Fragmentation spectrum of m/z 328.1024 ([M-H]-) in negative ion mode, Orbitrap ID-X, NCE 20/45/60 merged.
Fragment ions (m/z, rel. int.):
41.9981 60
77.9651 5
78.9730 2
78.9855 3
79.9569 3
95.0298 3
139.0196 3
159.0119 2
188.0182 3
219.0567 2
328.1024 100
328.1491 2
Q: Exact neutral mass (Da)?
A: 329.1097
Q: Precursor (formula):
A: C15H19FNO4S-
Q: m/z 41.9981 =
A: CNO-
Q: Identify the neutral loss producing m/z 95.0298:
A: C9H15NO4S
Q: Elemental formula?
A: C15H20FNO4S
Q: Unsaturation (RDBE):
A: 6
Q: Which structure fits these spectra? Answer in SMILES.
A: O=C(CCC1CCCOC1)NS(=O)(=O)Cc1cccc(F)c1
